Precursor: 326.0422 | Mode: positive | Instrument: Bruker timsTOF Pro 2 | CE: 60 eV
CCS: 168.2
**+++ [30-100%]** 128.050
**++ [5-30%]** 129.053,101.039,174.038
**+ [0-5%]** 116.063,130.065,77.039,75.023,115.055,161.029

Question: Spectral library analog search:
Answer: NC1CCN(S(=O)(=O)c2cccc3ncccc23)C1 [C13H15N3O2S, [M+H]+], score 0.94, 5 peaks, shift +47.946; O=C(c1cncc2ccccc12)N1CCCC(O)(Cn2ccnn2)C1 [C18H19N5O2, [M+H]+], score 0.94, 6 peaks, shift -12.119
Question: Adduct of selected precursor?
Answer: [M+H]+
Question: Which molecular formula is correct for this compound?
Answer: C16H11N3OS2
Question: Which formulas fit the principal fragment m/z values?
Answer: 174.038 C10H8NS+; 130.065 C9H8N+; 128.050 C9H6N+
Question: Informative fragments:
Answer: 77.039 = phenyl
Question: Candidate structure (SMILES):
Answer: n1c(-c2cccs2)noc1CSc1ccc2ccccc2n1
